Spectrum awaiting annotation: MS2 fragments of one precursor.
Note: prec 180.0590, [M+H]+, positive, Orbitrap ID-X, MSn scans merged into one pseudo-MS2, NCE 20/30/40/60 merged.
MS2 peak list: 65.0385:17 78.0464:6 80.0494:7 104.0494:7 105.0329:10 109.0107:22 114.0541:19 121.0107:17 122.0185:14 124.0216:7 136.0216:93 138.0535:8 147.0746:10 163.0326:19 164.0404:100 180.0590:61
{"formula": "C8H9N3S", "smiles": "Cn1c(=NN)sc2ccccc21", "name": "Besthorn's hydrazone"}
